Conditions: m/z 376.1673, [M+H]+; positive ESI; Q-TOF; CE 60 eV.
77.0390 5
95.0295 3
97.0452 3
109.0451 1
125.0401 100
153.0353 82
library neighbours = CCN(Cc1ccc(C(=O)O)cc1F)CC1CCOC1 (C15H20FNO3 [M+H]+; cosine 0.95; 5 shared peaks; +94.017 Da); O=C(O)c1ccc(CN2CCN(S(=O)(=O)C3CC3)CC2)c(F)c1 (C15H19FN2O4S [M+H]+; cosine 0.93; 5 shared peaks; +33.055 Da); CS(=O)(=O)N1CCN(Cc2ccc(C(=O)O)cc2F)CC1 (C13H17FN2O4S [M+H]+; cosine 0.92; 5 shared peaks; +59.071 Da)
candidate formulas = C10H24F2N7O4P (+1.3 ppm), C19H22FN3O4 (+1.6 ppm), C15H21N9OS (+2.8 ppm), C14H31ClFN3OS2 (+5.1 ppm); 85 CHNOPSFCl formulas within 10 ppm
formula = C19H22FN3O4
precursor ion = C19H23FN3O4+
smiles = COC1(c2nc(C3CC3)no2)CCN(Cc2ccc(C(=O)O)cc2F)CC1
